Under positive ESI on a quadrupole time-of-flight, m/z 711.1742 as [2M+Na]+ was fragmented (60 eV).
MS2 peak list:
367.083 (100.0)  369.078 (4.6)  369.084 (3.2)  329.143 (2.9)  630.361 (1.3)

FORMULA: C18H17ClN2O3
